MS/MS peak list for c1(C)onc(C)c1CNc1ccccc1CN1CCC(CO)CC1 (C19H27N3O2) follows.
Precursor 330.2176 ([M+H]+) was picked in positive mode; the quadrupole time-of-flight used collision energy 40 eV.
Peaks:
91.0551 27
110.0607 12
116.1076 30
118.0657 100
130.0660 14
132.0813 25
173.1077 17
215.1185 17
